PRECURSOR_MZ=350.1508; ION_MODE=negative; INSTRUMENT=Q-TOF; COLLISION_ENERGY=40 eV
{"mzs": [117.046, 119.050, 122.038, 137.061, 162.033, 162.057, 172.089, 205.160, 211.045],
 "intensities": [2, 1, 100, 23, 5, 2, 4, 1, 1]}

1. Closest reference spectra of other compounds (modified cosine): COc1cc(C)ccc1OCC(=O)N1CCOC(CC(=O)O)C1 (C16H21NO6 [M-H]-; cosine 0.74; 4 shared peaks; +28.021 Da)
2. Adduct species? [M-H]-
3. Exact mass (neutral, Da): 351.1583
4. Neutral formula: C20H21N3O3
5. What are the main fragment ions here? 172.089 C10H10N3-, 137.061 C8H9O2-, 122.038 C5H4N3O-
6. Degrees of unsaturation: 12
7. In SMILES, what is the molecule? COc1cc(C)ccc1OCC(=O)Nc1c(C)cnn1-c1ccccc1
